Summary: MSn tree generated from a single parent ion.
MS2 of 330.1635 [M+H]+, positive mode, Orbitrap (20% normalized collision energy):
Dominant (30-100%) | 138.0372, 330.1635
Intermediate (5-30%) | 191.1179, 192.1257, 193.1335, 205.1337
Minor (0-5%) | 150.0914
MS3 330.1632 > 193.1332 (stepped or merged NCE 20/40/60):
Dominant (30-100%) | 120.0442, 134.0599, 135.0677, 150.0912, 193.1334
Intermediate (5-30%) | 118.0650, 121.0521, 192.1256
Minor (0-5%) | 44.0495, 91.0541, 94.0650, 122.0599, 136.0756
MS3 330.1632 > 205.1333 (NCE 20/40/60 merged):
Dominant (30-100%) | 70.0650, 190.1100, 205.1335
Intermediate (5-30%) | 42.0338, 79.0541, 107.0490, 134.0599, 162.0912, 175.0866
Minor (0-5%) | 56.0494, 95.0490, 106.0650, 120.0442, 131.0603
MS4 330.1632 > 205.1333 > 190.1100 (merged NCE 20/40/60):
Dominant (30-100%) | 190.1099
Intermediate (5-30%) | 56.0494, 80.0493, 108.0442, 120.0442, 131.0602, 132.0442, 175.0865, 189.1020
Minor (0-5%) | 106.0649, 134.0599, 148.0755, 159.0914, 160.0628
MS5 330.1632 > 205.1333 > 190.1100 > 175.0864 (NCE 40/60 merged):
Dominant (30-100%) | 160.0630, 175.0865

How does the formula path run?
C18H24N3OS+ -(C7H7NS)-> C11H17N2O+
C18H24N3OS+ -(C6H7NS)-> C12H17N2O+ -(CH3)-> C11H14N2O+ -(CH3)-> C10H11N2O+
Formula: C18H23N3OS. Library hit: 1-({4H,5H,6H-cyclopenta[d][1,3]thiazol-2-yl}methyl)-4-(2-methoxyphenyl)piperazine. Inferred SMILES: COc1ccccc1N1CCN(Cc2nc3c(s2)CCC3)CC1.
